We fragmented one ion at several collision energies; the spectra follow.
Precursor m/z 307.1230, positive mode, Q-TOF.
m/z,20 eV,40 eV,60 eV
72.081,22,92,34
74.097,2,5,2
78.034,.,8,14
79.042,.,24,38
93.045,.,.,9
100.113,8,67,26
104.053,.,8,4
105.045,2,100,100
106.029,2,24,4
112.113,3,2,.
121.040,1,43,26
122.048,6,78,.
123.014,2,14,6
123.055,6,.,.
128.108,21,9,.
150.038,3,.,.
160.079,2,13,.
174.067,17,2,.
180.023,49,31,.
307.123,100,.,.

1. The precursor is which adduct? [M+H]+
2. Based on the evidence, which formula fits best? C14H18N4O2S
3. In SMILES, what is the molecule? C(=O)(C(C)Sc1nnc(-c2ccncc2)o1)N(CC)CC
